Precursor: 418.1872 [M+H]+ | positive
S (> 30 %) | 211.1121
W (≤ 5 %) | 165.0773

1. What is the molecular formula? C23H23N5O3
2. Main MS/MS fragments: 211.1121 C15H15O+
3. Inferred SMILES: COc1ccc(C(NC(=O)NCc2nc(-c3ccco3)n[nH]2)c2ccc(C)cc2)cc1
4. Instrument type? Orbitrap ID-X
5. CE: NCE 15%
